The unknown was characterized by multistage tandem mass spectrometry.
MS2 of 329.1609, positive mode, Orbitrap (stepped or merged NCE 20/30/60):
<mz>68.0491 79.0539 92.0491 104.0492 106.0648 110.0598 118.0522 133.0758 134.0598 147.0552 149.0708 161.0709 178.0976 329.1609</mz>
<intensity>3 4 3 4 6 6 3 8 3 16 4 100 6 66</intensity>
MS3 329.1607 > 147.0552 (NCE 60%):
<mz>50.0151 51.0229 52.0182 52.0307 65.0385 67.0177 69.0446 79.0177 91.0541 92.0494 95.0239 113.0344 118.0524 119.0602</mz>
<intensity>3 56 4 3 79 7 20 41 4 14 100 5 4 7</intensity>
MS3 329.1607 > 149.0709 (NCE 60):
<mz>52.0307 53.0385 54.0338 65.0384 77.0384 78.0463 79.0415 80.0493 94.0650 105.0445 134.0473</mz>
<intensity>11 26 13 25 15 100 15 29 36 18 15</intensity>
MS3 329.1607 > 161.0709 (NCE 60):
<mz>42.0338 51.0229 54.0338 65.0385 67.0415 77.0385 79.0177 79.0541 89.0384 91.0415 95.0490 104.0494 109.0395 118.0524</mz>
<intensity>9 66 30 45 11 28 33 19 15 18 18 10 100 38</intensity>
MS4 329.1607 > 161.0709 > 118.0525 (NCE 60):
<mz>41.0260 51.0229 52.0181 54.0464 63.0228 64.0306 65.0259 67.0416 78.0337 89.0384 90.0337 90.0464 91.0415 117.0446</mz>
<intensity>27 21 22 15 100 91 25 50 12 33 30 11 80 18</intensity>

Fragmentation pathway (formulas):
C17H21N4O3+ -(C9H14N2O2)-> C8H7N2O+
C17H21N4O3+ -(C9H12N2O2)-> C8H9N2O+
C17H21N4O3+ -(C8H12N2O2)-> C9H9N2O+ -(C2H3O)-> C7H6N2+
adduct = [M+H]+
formula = C17H20N4O3
smiles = Cc1noc(C)c1CCC(=O)NCc1ccc(-c2ccnn2C)o1
